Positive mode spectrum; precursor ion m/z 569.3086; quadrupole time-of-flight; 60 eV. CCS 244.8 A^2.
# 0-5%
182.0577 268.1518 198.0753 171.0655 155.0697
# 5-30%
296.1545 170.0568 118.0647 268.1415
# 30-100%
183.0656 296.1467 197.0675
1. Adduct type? [2M+Na]+
2. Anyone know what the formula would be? C14H19N5O
3. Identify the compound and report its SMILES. CCCCn1nnc(CN(C)C(=O)c2ccccc2)n1
